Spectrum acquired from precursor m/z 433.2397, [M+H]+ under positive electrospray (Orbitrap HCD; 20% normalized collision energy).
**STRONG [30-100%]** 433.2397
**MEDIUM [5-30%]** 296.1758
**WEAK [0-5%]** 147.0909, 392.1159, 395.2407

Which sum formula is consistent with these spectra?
C26H29FN4O
Annotate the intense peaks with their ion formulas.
296.1758 C18H22N3O+, 147.0909 C9H11N2+
Report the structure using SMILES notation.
O=C(NC1CCCCC1)c1ccc2ccnc(N3CCN(c4ccccc4F)CC3)c2c1
